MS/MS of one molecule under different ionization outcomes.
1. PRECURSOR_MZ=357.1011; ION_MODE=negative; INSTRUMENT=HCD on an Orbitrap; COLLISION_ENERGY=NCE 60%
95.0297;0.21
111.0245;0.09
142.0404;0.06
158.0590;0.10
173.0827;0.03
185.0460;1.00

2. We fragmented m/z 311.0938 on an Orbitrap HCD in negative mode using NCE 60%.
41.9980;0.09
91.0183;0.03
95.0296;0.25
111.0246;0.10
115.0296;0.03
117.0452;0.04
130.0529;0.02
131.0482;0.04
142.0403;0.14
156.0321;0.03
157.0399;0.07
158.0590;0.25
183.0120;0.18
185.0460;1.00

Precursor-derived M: 312.1029 from 357.1011 as [M+HCOO]-, 312.1011 from 311.0938 as [M-H]-.
Formula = C16H13FN4O2
Fragments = from the [M+HCOO]- precursor, 185.0460 C9H5N4O-, 142.0404 C8H4N3-, 95.0297 C6H4F-
Smiles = COc1ccc(F)cc1C(=O)Nc1cccc(-c2ncn[nH]2)c1
